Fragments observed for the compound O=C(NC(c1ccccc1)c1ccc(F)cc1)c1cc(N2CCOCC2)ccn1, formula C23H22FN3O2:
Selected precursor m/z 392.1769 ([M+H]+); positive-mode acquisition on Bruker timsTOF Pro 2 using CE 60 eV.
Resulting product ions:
152.063 2
165.071 100
170.053 10
183.061 26
185.076 14
